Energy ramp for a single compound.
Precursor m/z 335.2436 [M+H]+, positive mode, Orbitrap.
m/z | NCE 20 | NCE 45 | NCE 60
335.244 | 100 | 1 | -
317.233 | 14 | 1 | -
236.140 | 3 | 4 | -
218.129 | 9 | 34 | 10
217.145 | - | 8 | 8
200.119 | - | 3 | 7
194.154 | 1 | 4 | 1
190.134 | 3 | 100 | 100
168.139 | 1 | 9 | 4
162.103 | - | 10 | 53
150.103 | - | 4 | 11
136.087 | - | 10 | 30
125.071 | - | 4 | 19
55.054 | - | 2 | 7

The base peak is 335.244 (C18H31N4O2+) when the collision energy is low and 190.134 (C11H16N3+) when it is high.
Fragments: 317.233 C18H29N4O+; 218.129 C12H16N3O+; 190.134 C11H16N3+; 162.103 C9H12N3+; 150.103 C8H12N3+; 136.087 C7H10N3+; 125.071 C6H9N2O+
Formula: C18H30N4O2
Smiles: OCC(NC(=O)C1CCCN(c2nc(C)cc(C)n2)C1)C(C)CC
